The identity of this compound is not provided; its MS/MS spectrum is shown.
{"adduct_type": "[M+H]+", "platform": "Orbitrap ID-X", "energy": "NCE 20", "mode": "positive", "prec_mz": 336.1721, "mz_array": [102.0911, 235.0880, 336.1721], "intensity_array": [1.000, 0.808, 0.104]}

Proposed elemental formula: C17H22FN3O3. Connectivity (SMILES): C1CCOCCN1C(=O)NC1CCCN(c2ccccc2F)C1=O.
